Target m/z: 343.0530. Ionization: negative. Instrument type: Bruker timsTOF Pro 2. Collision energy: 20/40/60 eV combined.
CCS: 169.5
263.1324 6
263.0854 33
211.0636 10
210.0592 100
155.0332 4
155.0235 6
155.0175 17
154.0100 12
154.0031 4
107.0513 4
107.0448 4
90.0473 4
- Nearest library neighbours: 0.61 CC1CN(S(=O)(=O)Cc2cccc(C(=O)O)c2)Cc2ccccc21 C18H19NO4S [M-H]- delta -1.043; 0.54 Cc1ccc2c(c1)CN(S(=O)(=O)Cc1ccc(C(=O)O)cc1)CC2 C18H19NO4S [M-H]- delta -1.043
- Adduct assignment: [M+Cl]-
- Formulas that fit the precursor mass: C22H12O2 (-0.4 ppm), C14H16N2O4S (+1.7 ppm), C11H20ClF3O2S (+3.7 ppm), C15H9FN6O (+4.6 ppm), C8H17N6O3PS (+5.0 ppm); 62 CHNOPSFCl formulas within 10 ppm
- Predicted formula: C14H16N2O4S
- Structure, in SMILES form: C=CCN(CCC#N)S(=O)(=O)c1cccc(CC(=O)O)c1
